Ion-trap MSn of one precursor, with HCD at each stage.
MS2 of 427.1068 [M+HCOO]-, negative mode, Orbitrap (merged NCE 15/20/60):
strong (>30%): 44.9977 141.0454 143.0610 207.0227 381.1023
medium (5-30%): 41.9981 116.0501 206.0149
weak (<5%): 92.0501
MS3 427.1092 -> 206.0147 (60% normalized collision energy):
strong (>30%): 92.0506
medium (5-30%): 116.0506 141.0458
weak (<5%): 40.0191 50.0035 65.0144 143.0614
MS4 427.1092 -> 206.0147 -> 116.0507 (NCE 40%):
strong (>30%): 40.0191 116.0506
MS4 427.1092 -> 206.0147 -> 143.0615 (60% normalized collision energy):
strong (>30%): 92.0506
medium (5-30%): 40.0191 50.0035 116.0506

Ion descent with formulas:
C20H19N4O5S- -(C11H13N2O3)-> C9H6N2O2S- -(CNO2S)-> C8H6N-
1. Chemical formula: C19H18N4O3S
2. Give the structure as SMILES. NC(=O)C1CCN(S(=O)(=O)c2cnn(-c3ccccc3)c2)c2ccccc21
